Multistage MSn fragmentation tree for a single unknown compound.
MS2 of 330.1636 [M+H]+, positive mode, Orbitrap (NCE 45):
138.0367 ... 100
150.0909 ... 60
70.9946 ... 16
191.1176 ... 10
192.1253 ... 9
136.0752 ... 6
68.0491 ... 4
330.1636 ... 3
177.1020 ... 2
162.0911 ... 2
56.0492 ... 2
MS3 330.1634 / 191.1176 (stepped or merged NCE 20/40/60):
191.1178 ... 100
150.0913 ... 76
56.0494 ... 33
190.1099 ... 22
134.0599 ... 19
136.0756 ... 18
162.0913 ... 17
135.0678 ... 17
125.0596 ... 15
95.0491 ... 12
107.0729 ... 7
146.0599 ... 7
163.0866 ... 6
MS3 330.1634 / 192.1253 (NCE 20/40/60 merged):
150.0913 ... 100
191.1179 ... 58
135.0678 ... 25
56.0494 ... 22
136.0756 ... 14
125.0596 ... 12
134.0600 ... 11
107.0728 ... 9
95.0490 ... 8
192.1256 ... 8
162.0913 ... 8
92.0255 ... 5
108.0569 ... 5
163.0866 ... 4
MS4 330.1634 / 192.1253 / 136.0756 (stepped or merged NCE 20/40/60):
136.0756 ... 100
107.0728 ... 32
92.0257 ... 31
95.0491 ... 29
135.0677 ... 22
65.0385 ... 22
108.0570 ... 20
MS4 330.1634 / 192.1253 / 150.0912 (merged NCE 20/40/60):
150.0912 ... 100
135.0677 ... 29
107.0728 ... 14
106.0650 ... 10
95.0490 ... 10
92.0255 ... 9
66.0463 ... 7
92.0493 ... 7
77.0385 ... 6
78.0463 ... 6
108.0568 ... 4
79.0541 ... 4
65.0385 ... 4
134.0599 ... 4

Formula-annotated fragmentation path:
C18H24N3OS+, minus C7H9NS gives C11H15N2O+
C18H24N3OS+, minus C7H8NS gives C11H16N2O+, minus C3H6N gives C8H10NO+
C18H24N3OS+, minus C7H8NS gives C11H16N2O+, minus C2H4N gives C9H12NO+
- Best-fit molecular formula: C18H23N3OS
- Any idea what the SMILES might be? COc1cccc(N2CCN(Cc3csc(C4CC4)n3)CC2)c1
